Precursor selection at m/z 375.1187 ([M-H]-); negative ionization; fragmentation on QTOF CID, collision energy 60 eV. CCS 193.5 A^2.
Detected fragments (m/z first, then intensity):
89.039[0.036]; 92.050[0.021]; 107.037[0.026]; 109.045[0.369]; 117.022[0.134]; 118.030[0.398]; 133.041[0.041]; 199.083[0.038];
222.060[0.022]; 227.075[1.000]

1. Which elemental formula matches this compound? C19H21FN2O3S
2. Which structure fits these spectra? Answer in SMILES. Cc1ccc(F)cc1C(=O)Nc1ccc(S(=O)(=O)NC2CCCC2)cc1
3. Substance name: N-[4-(cyclopentylsulfamoyl)phenyl]-5-fluoro-2-methylbenzamide
